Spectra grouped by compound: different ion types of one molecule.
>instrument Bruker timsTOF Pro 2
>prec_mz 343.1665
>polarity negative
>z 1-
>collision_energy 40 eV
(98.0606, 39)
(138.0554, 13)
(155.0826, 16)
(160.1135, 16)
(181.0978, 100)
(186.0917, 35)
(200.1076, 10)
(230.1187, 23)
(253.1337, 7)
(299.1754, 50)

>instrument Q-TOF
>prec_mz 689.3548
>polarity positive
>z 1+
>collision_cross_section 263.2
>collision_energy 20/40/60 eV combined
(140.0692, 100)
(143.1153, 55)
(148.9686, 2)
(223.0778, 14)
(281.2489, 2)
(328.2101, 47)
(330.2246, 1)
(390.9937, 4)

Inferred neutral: 344.1738 from 343.1665 as [M-H]-; 344.1738 from 689.3548 as [2M+H]+
FORMULA	C19H24N2O4
FRAGMENTS	from the [2M+H]+ precursor, 140.0692 C7H10NO2+
SMILES	O=C(O)c1ccccc1C1CCN(C(=O)CN2CCCCC2=O)CC1
